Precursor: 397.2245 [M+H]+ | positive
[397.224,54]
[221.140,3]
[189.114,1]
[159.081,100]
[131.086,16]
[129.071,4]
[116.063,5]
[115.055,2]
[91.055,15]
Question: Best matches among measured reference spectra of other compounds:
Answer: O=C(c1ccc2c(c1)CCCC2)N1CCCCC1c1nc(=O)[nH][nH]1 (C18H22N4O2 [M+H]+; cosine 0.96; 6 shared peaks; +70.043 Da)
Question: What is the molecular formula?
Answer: C22H28N4O3
Question: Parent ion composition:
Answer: C22H29N4O3+
Question: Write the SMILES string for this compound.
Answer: c1(C2CCCN(C(=O)c3ccc4c(c3)CCCC4)C2)n[nH]cc1NC(=O)COC
Question: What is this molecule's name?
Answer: 2-methoxy-N-{3-[1-(5,6,7,8-tetrahydronaphthalene-2-carbonyl)piperidin-3-yl]-1H-pyrazol-4-yl}acetamide
Question: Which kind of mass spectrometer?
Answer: Bruker timsTOF Pro 2
Question: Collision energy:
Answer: stepped 20/40/60 eV
Question: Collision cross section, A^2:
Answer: 202.4
